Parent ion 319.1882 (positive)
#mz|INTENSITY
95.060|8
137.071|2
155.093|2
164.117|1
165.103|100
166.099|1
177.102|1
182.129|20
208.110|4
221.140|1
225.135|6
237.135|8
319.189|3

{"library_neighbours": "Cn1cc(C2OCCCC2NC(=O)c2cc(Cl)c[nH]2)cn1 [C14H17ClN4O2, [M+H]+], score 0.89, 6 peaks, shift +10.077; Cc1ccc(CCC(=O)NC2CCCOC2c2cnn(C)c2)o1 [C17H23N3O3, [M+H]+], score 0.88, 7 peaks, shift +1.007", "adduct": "[M+H]+", "formula": "C15H22N6O2", "fragments": "237.135 C11H17N4O2+, 225.135 C10H17N4O2+, 182.129 C9H16N3O+, 165.103 C9H13N2O+, 95.060 C5H7N2+", "smiles": "Cc1n[nH]cc1CNC(=O)NC1CCCOC1c1cnn(C)c1", "instrument": "Bruker timsTOF Pro 2", "collision_energy": "20 eV", "ccs": "178.7"}
